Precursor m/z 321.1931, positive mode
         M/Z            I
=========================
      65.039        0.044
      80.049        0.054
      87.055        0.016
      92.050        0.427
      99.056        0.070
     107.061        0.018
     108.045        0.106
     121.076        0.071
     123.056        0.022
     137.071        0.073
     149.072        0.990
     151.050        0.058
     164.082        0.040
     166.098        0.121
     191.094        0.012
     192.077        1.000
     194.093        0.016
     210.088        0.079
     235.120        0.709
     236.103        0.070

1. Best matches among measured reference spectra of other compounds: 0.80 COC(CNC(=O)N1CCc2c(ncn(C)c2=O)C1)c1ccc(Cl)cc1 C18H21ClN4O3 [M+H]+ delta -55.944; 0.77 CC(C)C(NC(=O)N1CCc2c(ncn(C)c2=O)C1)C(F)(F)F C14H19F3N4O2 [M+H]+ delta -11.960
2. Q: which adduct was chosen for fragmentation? [M+H]+
3. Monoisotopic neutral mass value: 320.1848
4. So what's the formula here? C16H24N4O3
5. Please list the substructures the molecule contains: urea; pyrimidine
6. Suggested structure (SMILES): Cn1cnc2c(c1=O)CCN(C(=O)NCCOC1CCCC1)C2
7. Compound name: N-[2-(cyclopentyloxy)ethyl]-3-methyl-4-oxo-3H,4H,5H,6H,7H,8H-pyrido[3,4-d]pyrimidine-7-carboxamide
8. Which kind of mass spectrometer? Bruker timsTOF Pro 2
9. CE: 40 eV
10. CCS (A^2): 181.9
